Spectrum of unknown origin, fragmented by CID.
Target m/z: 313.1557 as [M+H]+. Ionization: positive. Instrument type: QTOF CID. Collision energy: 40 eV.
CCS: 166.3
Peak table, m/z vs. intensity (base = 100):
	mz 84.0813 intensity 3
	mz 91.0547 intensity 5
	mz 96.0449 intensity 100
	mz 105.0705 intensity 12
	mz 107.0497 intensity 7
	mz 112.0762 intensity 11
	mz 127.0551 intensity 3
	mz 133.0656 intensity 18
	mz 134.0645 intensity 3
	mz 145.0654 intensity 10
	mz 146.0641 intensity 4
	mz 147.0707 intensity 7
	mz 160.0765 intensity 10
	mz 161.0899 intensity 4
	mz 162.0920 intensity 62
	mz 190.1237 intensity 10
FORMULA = C18H20N2O3
SMILES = CC(Oc1cccnc1)C(=O)N1Cc2ccccc2OCC1C
